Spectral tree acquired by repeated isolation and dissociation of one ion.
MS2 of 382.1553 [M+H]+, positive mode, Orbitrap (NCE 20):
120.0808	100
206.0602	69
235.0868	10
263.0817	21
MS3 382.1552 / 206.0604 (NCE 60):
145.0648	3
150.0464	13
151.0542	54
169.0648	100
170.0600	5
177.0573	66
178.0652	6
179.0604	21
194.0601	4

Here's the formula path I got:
C24H20N3O2+, minus C10H12N2O gives C14H8NO+
FORMULA	C24H19N3O2
SMILES	N#Cc1ccccc1-c1ccccc1C(=O)NCC(=O)N1CCc2ccccc21
